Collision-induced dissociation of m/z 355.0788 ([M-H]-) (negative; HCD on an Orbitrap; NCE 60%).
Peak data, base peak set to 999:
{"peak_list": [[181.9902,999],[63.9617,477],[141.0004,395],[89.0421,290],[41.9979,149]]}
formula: C15H20N2O4S2
smiles: CC(C)(C)SCCNC(=O)CN1C(=O)c2ccccc2S1(=O)=O
